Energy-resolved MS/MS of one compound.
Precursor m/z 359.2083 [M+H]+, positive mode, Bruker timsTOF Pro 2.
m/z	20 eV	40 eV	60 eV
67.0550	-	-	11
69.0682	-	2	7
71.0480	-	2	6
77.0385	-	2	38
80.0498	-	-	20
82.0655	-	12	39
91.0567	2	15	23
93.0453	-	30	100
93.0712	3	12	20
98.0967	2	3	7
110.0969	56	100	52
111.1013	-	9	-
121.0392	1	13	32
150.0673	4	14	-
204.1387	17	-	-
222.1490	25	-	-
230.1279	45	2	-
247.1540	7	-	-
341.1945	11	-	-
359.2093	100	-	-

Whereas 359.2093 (C19H27N4O3+) is the most intense fragment under gentle conditions, 93.0453 (C5H5N2+) prevails under harsh ones.
1. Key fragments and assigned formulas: 230.1279 C13H16N3O+, 222.1490 C13H20NO2+, 204.1387 C13H18NO+, 150.0673 C7H8N3O+, 121.0392 C6H5N2O+, 110.0969 C7H12N+, 93.0712 C7H9+, 93.0453 C5H5N2+
2. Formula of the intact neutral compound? C19H26N4O3
3. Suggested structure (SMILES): Cc1cnc(C(=O)N2CCC(NC(=O)CC3(O)CCC3)C23CCC3)cn1
